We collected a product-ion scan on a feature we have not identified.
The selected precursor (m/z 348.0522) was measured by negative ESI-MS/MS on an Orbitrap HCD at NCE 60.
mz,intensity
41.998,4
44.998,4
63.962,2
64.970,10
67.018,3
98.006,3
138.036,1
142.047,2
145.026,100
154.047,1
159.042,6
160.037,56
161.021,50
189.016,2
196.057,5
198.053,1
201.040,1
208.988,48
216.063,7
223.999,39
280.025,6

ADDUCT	[M-H]-
FORMULA	C14H14F3NO4S
SMILES	CC(O)(CNS(=O)(=O)c1ccc(C(F)(F)F)cc1)c1ccco1
